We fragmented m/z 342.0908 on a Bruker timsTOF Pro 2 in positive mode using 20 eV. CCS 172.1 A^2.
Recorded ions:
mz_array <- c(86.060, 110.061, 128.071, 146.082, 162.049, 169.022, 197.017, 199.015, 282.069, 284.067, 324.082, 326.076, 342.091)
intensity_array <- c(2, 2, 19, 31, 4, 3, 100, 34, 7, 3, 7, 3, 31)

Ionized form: [M+H]+. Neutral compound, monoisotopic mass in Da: 341.0830. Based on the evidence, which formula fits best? C16H17ClFNO4. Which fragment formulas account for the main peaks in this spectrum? 197.017 C10H7ClFO+, 146.082 C6H12NO3+, 128.071 C6H10NO2+. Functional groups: carboxylic acid, amide, benzene ring, morpholine, aryl fluoride, aryl chloride. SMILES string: O=C(O)CC1CN(C(=O)C2CC2c2c(F)cccc2Cl)CCO1.
